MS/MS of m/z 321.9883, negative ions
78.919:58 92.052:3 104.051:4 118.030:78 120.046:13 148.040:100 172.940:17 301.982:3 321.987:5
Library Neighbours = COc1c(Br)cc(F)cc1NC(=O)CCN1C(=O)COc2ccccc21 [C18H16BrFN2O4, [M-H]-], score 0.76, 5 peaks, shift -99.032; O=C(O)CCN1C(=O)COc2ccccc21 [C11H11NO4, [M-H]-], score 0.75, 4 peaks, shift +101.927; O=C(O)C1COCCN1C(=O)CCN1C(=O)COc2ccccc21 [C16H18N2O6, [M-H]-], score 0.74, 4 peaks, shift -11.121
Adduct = [M-H]-
Neutral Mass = 322.9957
Formula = C14H11BrFNO2
Fragments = 148.040 C8H6NO2-, 118.030 C7H4NO-, 78.919 Br-
Groups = amide, alcohol, benzene ring, aryl fluoride, aryl bromide
Smiles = O=C(Nc1cccc(CO)c1)c1c(F)cccc1Br
Instrument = Bruker timsTOF Pro 2
Collision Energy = 20 eV
Ccs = 165.6
